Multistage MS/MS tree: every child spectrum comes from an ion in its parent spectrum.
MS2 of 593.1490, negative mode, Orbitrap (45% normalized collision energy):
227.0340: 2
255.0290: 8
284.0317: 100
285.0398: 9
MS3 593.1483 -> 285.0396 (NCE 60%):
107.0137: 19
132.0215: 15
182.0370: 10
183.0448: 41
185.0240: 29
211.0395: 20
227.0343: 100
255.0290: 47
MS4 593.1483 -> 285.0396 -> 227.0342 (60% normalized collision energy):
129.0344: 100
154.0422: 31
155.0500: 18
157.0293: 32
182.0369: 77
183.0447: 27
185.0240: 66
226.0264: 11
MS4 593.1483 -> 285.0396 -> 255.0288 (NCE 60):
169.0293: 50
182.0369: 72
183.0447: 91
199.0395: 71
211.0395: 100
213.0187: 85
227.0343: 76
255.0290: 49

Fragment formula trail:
C27H29O15- -(C12H20O9)-> C15H9O6- -(C2H2O2)-> C13H7O4-
C27H29O15- -(C12H20O9)-> C15H9O6- -(CH2O)-> C14H7O5-
What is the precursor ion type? [M-H]-. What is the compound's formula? C27H30O15. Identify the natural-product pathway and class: Shikimates and Phenylpropanoids; Flavonoids. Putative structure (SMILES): CC1OC(OC2C(Oc3c(-c4ccc(O)cc4)oc4cc(O)cc(O)c4c3=O)OC(CO)C(O)C2O)C(O)C(O)C1O. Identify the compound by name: Kaempferol-3-glucorhamnoside. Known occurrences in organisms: Ginkgo biloba, Clitoria ternatea, Allium ursinum, Mallotus metcalfianus, among others.
